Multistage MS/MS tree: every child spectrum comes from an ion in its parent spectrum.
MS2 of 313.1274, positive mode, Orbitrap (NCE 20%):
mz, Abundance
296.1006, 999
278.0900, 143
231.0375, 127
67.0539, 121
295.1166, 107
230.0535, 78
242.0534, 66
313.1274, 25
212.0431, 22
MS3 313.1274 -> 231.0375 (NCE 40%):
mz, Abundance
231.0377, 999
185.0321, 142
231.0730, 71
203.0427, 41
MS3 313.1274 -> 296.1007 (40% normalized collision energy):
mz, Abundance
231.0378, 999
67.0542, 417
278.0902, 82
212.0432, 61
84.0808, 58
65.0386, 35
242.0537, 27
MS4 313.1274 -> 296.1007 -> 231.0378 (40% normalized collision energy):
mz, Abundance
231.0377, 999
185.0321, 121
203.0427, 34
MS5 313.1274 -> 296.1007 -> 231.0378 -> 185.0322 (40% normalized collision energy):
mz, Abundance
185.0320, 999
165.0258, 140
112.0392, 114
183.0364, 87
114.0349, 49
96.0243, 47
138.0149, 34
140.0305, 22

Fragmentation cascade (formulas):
C14H16F3N4O+ -(H3N)-> C14H13F3N3O+
1. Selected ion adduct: [M+H]+
2. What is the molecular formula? C14H15F3N4O
3. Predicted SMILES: NC(CNC(=O)c1cccn2cc(C(F)(F)F)nc12)C1CC1
